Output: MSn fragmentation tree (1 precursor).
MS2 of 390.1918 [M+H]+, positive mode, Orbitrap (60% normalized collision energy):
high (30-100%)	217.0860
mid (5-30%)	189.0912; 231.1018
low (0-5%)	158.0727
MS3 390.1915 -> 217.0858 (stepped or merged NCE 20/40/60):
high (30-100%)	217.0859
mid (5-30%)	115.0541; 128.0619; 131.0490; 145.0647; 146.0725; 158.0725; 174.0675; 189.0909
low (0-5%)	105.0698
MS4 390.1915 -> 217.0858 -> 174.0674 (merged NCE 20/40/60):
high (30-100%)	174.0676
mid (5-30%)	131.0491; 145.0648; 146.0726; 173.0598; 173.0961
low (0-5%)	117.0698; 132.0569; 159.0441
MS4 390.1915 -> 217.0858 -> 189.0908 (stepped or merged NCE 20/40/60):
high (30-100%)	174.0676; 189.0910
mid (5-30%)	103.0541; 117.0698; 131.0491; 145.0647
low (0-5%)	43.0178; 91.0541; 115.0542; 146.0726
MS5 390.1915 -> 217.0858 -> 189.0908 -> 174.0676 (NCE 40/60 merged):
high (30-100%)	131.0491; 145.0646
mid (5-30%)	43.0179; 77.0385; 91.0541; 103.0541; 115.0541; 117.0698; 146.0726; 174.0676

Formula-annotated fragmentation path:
C21H28NO6+ -(C8H15NO3)-> C13H13O3+ -(C2H3O)-> C11H10O2+
C21H28NO6+ -(C8H15NO3)-> C13H13O3+ -(CO)-> C12H13O2+ -(CH3)-> C11H10O2+
Anyone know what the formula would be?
C21H27NO6
What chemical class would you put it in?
Carboxylic acids and derivatives / Amino acids, peptides, and analogues
Translate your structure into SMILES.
COc1ccc2c(C)c(CCC(=O)NC(CC(C)C)C(=O)O)c(=O)oc2c1C
Exam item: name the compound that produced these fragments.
EiM07-28543
